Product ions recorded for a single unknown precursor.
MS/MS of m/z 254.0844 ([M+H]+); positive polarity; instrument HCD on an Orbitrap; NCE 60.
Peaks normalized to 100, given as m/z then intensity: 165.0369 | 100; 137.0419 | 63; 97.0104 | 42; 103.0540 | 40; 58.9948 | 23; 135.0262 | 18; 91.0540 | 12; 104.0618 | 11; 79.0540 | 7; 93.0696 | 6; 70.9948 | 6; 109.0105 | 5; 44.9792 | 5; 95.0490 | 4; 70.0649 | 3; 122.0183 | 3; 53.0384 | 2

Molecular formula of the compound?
C12H15NO3S
Give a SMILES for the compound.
CC(NC(=O)c1csc2c1CCCC2)C(=O)O
